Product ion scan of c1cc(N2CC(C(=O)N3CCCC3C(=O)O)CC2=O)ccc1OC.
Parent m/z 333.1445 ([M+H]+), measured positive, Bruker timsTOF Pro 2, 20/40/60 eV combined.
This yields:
over 30%: [136.0766 [C8H10NO+]	198.0771]
5 to 30%: [121.0518	333.1451	94.0424 [C6H6O+]	149.0481 [C8H7NO2+]	148.0546 [C9H8O2+]]
up to 5%: [124.0784 [C7H10NO+]	108.0591 [C7H8O+]	93.0577 [C6H7N+]	116.0733 [C5H10NO2+]	190.0852	81.0721 [C6H9+]	162.0905	134.0625 [C8H8NO+]	79.0241]
CCS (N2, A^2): 200.0
